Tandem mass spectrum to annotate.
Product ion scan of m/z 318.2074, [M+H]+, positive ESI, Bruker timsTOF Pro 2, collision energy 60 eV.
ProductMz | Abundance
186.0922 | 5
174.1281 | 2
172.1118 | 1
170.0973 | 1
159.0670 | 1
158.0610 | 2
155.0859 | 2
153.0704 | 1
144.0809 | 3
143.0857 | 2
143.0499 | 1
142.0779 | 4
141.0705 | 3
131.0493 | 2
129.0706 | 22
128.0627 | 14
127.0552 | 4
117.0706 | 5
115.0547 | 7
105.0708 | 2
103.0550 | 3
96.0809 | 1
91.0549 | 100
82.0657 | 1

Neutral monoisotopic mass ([M+H]+): 318.2074 - 1.0073 = 317.2001 Da
Considering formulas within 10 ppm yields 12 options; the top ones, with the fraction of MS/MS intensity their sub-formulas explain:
C19H27NO3 +3.2 ppm, 98%
C17H24FN5 -4.6 ppm, 94%
C12H24FN7O2 +8.1 ppm, 64%
Annotation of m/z 186.0922 as C12H12NO+ requires C19H27NO3; C17H24FN5 cannot supply it.
Going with C19H27NO3 here - most fragments fit it, +3.2 ppm off, RDBE 7.
Peak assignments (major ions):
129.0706 C10H9+, loss of C9H19NO3
128.0627 C10H8+, loss of C9H20NO3
117.0706 C9H9+, loss of C10H19NO3
115.0547 C9H7+, loss of C10H21NO3
91.0549 C7H7+, loss of C12H21NO3
Best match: COC1(CC(=O)N2CCCC(CO)(c3ccccc3)C2)CCC1 [C19H27NO3]
